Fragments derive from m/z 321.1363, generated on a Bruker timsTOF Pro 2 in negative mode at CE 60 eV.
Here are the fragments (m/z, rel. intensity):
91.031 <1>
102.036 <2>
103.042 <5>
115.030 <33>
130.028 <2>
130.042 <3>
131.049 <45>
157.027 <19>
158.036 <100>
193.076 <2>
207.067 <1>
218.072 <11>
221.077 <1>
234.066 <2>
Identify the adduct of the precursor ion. [M-H]-. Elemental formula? C18H18N4O2. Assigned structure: CCCNC(=O)c1cccc(C(=O)Nc2cccc3cn[nH]c23)c1. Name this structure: N1-(1H-indazol-7-yl)-N3-propylbenzene-1,3-dicarboxamide.
